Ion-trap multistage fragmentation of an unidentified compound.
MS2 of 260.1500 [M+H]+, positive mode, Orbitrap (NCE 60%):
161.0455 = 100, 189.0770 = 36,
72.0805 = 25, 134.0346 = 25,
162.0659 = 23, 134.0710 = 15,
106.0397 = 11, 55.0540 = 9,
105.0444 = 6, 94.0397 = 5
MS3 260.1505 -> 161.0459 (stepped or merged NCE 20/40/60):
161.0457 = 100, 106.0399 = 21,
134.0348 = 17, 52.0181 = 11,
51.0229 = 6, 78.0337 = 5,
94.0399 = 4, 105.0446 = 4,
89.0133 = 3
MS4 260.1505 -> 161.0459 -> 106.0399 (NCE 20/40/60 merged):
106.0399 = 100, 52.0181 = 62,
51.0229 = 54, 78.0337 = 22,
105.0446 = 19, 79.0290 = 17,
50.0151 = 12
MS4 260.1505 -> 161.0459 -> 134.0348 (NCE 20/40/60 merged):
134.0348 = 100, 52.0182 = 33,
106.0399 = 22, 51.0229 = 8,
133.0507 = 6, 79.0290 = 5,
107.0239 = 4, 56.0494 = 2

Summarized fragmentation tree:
C13H18N5O+ -(C6H13N)-> C7H5N4O+ -(C2HNO)-> C5H4N3+
C13H18N5O+ -(C6H13N)-> C7H5N4O+ -(CHN)-> C6H4N3O+
1. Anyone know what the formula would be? C13H17N5O
2. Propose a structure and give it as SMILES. CCn1cc(-c2[nH]ncc2C(=O)N2CCCC2)cn1
